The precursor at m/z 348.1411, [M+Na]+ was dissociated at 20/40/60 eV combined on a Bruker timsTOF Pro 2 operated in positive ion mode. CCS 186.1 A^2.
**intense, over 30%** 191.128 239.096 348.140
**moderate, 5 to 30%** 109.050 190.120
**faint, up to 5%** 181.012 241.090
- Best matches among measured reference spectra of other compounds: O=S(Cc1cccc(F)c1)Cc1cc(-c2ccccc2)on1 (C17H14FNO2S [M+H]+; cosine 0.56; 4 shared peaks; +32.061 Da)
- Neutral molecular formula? C17H24FNO2S
- Molecular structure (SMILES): CC(C(=O)NCC1CCCCC1)S(=O)Cc1ccccc1F
- Annotated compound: N-(cyclohexylmethyl)-2-[(2-fluorophenyl)methanesulfinyl]propanamide
